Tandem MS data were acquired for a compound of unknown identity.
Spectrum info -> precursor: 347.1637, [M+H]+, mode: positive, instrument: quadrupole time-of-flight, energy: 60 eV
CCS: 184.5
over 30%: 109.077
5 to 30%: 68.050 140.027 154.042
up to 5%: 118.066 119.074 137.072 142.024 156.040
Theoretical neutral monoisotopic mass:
346.1560
Which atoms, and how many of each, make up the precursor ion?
C18H24ClN4O+
Fragmentation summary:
154.042 C8H9ClN+, 140.027 C7H7ClN+, 119.074 C8H9N+, 109.077 C6H9N2+, 68.050 C4H6N+
m/z 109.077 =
C6H9N2+
Single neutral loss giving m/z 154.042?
C10H15N3O
Deduce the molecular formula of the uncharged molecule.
C18H23ClN4O
Total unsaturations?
9
Functional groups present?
amide; aniline nitrogen; benzene ring; pyrazole; aryl chloride
What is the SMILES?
N1(C(=O)Cc2c(C)n[nH]c2C)CCCN(c2ccccc2Cl)CC1
